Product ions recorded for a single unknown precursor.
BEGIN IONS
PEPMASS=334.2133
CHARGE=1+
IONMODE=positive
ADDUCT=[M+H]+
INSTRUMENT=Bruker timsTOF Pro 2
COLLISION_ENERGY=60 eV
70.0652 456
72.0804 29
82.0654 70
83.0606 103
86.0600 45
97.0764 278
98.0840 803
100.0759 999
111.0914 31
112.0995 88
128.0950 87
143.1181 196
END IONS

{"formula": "C18H27N3O3", "smiles": "COc1ccc2c(c1)CCCN2C(=O)CN1CCN(CCO)CC1"}
